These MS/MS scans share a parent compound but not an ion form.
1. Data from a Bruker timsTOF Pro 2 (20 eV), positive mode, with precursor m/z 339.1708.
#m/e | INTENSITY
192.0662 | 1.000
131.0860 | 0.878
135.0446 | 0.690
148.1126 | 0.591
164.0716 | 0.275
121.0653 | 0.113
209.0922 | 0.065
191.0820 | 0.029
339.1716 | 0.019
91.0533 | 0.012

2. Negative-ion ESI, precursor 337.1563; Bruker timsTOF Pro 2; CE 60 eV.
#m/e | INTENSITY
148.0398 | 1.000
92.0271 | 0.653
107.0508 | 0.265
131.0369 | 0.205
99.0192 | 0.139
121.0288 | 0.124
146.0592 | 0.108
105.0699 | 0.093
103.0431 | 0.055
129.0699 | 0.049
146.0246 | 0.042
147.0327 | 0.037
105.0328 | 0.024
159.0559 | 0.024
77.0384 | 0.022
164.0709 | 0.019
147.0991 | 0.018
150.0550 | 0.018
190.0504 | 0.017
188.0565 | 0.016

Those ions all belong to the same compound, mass 338.1635 from 339.1708 as [M+H]+, 338.1636 from 337.1563 as [M-H]-.
{"formula": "C20H22N2O3", "fragments": "from the [M+H]+ precursor, 192.0662 C10H10NO3+; 164.0716 C9H10NO2+; 148.1126 C10H14N+; 135.0446 C8H7O2+; 131.0860 C10H11+", "smiles": "C(=O)(CNC(=O)c1cccc(OC)c1)NC1(C)Cc2ccccc2C1", "name": "2-[(3-methoxyphenyl)formamido]-N-(2-methyl-2,3-dihydro-1H-inden-2-yl)acetamide"}
